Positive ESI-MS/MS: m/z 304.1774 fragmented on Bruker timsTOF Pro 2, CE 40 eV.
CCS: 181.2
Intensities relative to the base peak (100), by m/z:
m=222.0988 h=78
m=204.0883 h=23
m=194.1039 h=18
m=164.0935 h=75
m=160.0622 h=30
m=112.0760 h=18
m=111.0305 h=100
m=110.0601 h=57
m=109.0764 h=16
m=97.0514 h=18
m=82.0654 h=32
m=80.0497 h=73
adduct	[M+H]+
formula	C15H21N5O2
smiles	N#CC1(C(=O)Nc2ncn(C3CCCCC3)n2)CCOCC1
